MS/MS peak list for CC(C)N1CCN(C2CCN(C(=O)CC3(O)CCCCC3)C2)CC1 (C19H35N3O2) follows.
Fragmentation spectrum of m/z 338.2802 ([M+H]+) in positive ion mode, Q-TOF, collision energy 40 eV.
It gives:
major: 192.1389 [C12H18NO+] / 198.1970 [C11H24N3+] / 224.1763 [C12H22N3O+] / 320.2706 [C19H34N3O+] | moderate: 95.0858 [C7H11+] / 96.0446 [C5H6NO+] / 123.0809 [C8H11O+] / 129.1392 [C7H17N2+] / 170.1662 [C9H20N3+] / 182.1296 [C9H16N3O+] / 278.2232 [C16H28N3O+] / 292.2400 [C17H30N3O+]
CCS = 179.9
